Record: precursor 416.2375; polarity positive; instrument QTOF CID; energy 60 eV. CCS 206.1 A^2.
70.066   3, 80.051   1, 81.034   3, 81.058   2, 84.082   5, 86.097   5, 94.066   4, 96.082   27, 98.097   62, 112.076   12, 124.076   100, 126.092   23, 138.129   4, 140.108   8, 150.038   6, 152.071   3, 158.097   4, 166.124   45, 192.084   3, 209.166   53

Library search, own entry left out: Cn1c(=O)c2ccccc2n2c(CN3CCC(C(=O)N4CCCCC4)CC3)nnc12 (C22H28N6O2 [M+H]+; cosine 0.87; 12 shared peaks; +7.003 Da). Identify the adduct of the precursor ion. [M+H]+. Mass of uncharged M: 415.2293. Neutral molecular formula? C23H33N3O2S. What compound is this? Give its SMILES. CC1CCN(C(=O)CN2CCC(C(=O)N3CCCCC3)CC2)c2ccccc2S1.
